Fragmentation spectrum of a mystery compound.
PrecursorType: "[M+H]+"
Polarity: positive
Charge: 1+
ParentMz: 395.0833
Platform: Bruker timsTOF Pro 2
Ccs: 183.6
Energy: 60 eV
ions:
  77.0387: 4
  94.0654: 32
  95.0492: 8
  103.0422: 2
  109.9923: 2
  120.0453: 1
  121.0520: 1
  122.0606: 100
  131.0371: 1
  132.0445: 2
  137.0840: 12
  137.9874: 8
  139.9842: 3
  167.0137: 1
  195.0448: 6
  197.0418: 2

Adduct [M+H]+ -> M = 395.0833 - 1.0073 = 394.0760 Da
formula_candidates=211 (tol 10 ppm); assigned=C18H19ClN2O4S; error=+1.6 ppm; rdbe=10
Annotated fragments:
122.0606 C7H8NO+, loss of C11H12ClNO3S
95.0492 C6H7O+, loss of C12H13ClN2O3S
94.0654 C6H8N+, loss of C12H12ClNO4S
77.0387 C6H5+, loss of C12H15ClN2O4S; phenyl
Interpreted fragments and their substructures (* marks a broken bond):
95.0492 *Oc1ccccc1*
77.0387 *c1ccccc1*
With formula C18H19ClN2O4S, the structure that explains the spectrum is COc1ccccc1N(C)S(=O)(=O)c1ccc(Cl)c(C(=O)N2CCC2)c1.
Heads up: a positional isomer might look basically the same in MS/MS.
